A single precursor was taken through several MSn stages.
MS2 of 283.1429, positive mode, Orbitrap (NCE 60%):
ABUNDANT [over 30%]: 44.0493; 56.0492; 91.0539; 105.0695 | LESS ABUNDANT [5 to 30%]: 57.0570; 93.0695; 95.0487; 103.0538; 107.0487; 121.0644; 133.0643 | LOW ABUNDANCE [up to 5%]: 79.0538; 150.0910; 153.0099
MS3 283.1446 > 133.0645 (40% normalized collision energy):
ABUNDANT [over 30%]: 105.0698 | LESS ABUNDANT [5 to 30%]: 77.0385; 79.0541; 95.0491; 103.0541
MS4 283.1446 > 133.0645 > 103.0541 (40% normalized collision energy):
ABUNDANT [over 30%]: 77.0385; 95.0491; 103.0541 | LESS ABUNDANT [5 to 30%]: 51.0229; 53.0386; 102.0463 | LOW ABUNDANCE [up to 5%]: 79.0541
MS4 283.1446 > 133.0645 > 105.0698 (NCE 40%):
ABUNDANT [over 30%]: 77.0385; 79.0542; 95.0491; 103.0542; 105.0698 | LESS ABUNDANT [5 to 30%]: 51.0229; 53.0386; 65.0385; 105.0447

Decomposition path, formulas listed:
C17H19N2O2+ -(C8H10N2O)-> C9H9O+ -(CH2O)-> C8H7+
C17H19N2O2+ -(C8H10N2O)-> C9H9O+ -(CO)-> C8H9+
ADDUCT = [M+H]+
FORMULA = C17H18N2O2
SMILES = O=C(NCc1ccccc1)N1CCOc2ccccc2C1
